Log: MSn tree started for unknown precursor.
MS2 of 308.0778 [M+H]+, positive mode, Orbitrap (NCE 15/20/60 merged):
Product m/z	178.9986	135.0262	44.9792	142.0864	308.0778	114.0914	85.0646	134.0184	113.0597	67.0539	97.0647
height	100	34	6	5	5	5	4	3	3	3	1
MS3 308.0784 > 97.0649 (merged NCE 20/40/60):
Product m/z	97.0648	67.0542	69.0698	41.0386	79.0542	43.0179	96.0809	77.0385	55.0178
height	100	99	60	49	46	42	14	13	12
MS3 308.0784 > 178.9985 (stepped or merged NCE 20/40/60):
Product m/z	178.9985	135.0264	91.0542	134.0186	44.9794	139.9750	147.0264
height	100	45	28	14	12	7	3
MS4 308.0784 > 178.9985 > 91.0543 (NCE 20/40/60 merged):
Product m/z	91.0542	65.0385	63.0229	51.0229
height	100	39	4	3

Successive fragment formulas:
C15H18NO2S2+ -(C9H9NOS2)-> C6H9O+
C15H18NO2S2+ -(C6H11NO2)-> C9H7S2+
{"formula": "C15H17NO2S2", "smiles": "O=C(NCc1cc(-c2ccsc2)cs1)C1CCOCC1"}
